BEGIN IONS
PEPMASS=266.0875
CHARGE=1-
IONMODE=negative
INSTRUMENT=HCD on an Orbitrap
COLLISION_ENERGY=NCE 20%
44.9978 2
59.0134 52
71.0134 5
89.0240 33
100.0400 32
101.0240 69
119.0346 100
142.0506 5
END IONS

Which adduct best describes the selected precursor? [M+HCOO]-. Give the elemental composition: C8H15NO6. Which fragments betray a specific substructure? 59.0134 = acetate or sugar cross-ring ion. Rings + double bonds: 2. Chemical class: Organic oxygen compounds > Organooxygen compounds > Carbohydrates and carbohydrate conjugates. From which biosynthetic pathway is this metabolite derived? Carbohydrates > Aminosugars and aminoglycosides > Aminosugars. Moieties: amide, alcohol. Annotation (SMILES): CC(=O)NC1C(O)OC(CO)C(O)C1O.
